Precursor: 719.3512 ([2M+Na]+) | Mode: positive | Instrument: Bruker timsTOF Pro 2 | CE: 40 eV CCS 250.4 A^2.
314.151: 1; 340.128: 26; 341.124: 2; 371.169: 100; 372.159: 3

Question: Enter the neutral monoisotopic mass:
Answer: 348.1798
Question: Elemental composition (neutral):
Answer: C17H24N4O4
Question: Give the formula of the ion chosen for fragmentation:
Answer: C34H48N8NaO8+
Question: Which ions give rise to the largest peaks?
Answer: 371.169 C17H24N4NaO4+
Question: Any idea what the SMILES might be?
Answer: C(O)C1CCN(C(=O)c2cccc(NCC(=O)NC(=O)NC)c2)CC1
